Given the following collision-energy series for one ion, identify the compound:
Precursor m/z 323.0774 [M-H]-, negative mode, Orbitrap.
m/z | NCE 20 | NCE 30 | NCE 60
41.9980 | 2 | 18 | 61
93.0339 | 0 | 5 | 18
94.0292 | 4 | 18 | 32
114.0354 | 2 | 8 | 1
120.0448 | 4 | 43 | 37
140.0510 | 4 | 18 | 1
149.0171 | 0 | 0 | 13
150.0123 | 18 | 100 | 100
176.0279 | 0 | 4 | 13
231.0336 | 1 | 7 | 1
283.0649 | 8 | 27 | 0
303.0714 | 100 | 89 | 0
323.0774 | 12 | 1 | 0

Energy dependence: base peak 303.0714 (C14H12FN4OS-) at low CE -> 150.0123 (C6H4N3S-) at high CE.
Main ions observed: 303.0714 C14H12FN4OS-, 283.0649 C14H11N4OS-, 150.0123 C6H4N3S-, 120.0448 C7H6NO-, 94.0292 C5H4NO-, 93.0339 C6H5O-, 41.9980 CNO-. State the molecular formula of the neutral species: C14H14F2N4OS. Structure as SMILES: C1(C(=O)NC2CN(c3ncnc4ccsc34)C2)CC(F)(F)C1.
